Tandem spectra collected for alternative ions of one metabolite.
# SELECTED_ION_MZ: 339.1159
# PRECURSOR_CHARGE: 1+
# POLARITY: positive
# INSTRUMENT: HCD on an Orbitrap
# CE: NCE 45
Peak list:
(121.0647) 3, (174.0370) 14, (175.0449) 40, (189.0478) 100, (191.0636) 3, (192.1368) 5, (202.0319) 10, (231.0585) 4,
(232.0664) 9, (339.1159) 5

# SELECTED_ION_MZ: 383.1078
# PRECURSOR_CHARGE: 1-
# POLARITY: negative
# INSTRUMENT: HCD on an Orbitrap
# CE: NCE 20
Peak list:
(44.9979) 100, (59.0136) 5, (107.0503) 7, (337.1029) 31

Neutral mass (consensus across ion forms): 338.1086 from 339.1159 as [M+H]+, 338.1096 from 383.1078 as [M+HCOO]-
{"formula": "C19H18N2O2S", "fragments": "from the [M+H]+ precursor, 232.0664 C12H12N2OS+, 202.0319 C11H8NOS+, 189.0478 C10H9N2S+, 175.0449 C10H9NS+, 174.0370 C10H8NS+", "smiles": "Cc1ccccc1OCC(=O)NCc1cncc(-c2ccsc2)c1"}
